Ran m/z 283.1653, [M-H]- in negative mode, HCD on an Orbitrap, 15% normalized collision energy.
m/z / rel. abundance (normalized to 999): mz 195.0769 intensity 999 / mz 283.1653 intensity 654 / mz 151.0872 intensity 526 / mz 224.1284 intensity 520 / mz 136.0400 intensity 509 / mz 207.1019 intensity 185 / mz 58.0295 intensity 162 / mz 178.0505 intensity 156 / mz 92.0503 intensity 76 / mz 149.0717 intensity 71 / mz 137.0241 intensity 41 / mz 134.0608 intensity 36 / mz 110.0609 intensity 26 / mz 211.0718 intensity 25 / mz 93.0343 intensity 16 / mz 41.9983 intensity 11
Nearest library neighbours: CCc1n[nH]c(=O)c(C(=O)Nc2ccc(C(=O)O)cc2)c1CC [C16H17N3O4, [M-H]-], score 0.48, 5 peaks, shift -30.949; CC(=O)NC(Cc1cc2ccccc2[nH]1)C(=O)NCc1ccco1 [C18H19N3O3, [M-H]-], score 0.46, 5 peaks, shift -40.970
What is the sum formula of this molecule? C14H24N2O4
Which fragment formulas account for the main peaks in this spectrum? 224.1284 C12H18NO3-, 207.1019 C12H15O3-, 195.0769 C9H11N2O3-, 151.0872 C8H11N2O-, 136.0400 C7H6NO2-
State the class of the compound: Carboxylic acids and derivatives / Amino acids, peptides, and analogues
What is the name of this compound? Oseltamivir acid
Q: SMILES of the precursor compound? C(CC)(CC)OC1C=C(C(=O)O)CC(N)C1NC(C)=O
